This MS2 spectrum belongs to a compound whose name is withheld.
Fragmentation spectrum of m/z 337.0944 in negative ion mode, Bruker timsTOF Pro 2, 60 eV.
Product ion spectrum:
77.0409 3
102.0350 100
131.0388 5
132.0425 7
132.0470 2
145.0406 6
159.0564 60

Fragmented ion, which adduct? [M-H]-. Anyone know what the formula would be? C17H14N4O4. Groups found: amide, nitro, benzene ring. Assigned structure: Cc1c(NC(=O)Cc2n[nH]c(=O)c3ccccc23)cccc1[N+](=O)[O-].
